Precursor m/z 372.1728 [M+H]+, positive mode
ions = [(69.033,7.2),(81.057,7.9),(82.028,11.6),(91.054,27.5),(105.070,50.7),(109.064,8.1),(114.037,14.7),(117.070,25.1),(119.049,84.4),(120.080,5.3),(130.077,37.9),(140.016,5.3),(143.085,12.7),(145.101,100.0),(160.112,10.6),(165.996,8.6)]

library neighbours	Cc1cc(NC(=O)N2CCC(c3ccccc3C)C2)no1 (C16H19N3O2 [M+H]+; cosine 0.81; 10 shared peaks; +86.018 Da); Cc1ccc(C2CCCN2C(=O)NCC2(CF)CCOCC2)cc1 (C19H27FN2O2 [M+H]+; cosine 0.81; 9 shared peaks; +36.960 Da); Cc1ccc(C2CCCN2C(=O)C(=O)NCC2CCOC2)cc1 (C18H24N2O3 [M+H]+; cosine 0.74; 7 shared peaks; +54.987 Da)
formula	C20H25N3O2S
fragments	145.101 C11H13+, 130.077 C10H10+, 105.070 C8H9+
diagnostic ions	91.054 = benzyl/tropylium
smiles	CCNC(=O)c1cc(NC(=O)N2CCCC2c2cccc(C)c2)c(C)s1
instrument	Orbitrap ID-X
collision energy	NCE 60
